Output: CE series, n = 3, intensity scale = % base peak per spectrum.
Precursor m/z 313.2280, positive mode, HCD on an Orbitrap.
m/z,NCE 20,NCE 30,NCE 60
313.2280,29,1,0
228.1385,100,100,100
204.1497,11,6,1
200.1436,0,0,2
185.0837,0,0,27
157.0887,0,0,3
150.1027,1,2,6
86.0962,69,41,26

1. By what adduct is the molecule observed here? [M+H]+
2. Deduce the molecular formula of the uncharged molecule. C20H28N2O
3. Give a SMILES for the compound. CCCCc1ccc2[nH]c(C)c(CN3CCCCC3)c(=O)c2c1
